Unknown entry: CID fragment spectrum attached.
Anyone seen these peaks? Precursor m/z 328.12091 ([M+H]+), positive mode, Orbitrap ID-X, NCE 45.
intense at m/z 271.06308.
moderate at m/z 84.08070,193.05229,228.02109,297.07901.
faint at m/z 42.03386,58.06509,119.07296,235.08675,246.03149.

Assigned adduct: [M+H]+. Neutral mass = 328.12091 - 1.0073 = 327.1136 Da.
Of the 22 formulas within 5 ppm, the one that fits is C18H18ClN3O (-0.6 ppm, RDBE 11).
How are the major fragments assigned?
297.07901 C17H14ClN2O+, loss of methylamine (CH5N)
271.06308 C15H12ClN2O+, loss of C3H7N
228.02109 C13H7ClNO+, loss of C5H12N2
193.05229 C10H10ClN2+, loss of C8H9NO
84.08070 C5H10N+, loss of C13H9ClN2O
Likely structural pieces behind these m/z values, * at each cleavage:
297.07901 *CCN(CC*)C1=Nc2ccccc2Oc2ccc(Cl)cc21
228.02109 *C1=Nc2ccccc2Oc2ccc(Cl)cc21
84.08070 *CCN(C)CC*
Which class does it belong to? Dibenzoxazepines
Verdict: loxapine, formula C18H18ClN3O, SMILES CN1CCN(C2=Nc3ccccc3Oc3ccc(Cl)cc32)CC1.
